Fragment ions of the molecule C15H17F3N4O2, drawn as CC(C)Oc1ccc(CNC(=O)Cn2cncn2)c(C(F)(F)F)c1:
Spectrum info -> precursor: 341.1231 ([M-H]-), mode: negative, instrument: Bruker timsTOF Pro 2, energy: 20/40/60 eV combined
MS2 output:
341.1235	100
186.0177	46
215.0198	24
68.0261	15
258.0745	15
160.0137	4
82.0416	4
149.0280	2
CCS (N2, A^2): 182.7
